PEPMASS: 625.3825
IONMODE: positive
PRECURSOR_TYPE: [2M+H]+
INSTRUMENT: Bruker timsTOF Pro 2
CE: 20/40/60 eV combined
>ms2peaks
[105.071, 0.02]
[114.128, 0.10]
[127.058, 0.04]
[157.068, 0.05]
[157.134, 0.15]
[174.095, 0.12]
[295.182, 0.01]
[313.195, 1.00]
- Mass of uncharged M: 312.1871
- Provide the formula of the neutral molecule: C16H28N2O2S
- Candidate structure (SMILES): CCCC1(CNC(=O)NC2CCOC3(CCSC3)C2)CC1
